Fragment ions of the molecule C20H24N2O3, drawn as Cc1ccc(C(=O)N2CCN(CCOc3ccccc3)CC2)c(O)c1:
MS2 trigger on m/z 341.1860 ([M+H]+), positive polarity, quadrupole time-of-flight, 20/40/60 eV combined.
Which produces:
207.1499:999 135.0445:955 341.1867:219 77.0383:151 107.0495:143 113.1077:115 84.0807:59 79.0540:57
